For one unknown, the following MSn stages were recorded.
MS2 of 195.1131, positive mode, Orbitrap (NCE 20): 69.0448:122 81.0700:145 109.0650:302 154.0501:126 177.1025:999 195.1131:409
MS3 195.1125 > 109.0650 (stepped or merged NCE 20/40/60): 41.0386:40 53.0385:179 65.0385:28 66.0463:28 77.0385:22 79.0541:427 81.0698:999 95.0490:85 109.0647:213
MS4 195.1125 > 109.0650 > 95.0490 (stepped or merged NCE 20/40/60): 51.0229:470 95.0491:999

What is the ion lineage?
C10H15N2O2+ -(C3H6N2O)-> C7H9O+ -(CH2)-> C6H7O+
Adduct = [M+H]+
Formula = C10H14N2O2
Smiles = O=C(O)C1CCCCC1n1cccn1
